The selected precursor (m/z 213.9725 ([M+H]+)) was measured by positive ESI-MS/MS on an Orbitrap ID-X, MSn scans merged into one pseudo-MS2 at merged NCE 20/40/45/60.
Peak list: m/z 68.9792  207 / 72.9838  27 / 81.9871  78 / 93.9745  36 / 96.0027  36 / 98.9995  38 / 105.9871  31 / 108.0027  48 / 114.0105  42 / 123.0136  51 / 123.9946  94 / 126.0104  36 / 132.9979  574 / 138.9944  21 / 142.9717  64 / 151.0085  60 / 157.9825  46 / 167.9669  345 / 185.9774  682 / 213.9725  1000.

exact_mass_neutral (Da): 212.9651
Formula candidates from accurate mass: C8H4ClNO2S (+0.5 ppm), C7H4NO3PS (+1.3 ppm), C4H2F3N3S2 (+4.7 ppm), C5H5ClFNO3S (-4.9 ppm)
Top-ranked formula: C8H4ClNO2S
Main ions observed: 185.9774 C7H5ClNOS+; 167.9669 C7H3ClNS+; 151.0085 C7H5NOS+; 132.9979 C7H3NS+
Unsaturation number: 7
Identify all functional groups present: carboxylic acid; benzene ring; thiazole; aryl chloride
Annotated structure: O=C(O)c1nc2cc(Cl)ccc2s1
